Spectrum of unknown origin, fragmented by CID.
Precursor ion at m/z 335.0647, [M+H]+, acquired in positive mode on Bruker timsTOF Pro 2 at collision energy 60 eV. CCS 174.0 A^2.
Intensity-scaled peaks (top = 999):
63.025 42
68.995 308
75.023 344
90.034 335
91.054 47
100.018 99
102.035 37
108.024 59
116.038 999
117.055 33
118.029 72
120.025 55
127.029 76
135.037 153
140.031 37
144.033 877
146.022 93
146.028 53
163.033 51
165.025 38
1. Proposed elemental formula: C16H9F3N2O3
2. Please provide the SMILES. O=C(Oc1ccccc1)c1ccc(-c2noc(C(F)(F)F)n2)cc1
